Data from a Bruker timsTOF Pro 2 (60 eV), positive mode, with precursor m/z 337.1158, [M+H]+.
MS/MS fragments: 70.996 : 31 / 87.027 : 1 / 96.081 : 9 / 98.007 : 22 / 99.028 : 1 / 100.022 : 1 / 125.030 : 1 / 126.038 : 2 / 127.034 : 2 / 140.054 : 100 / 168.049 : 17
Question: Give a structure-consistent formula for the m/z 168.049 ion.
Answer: C8H10NOS+
Question: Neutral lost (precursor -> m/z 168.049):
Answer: C7H11N3S
Question: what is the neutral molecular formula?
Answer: C15H20N4OS2
Question: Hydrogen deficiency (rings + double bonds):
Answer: 8
Question: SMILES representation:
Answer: s1c(C(C)C)nc(C)c1C(=O)N1CCN(c2nccs2)CC1
